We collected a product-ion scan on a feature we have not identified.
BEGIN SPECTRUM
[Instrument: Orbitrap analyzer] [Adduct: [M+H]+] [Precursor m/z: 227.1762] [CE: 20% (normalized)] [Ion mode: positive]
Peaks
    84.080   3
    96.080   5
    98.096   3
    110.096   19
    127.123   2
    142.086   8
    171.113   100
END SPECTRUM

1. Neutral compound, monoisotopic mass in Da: 226.1681
2. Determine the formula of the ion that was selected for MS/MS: C12H23N2O2+
3. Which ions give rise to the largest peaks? 171.113 C8H15N2O2+; 142.086 C7H12NO2+; 110.096 C7H12N+
4. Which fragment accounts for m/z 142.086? C7H12NO2+
5. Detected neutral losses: C4H8 (butene) to 171.113
6. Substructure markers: 84.080 = tetrahydropyridinium (piperidine type)
7. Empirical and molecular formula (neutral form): C12H22N2O2
8. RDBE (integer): 3
9. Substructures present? secondary amine; carbamate; piperidine
10. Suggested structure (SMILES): C(=O)(OC(C)(C)C)N1CCCC2(CNC2)C1
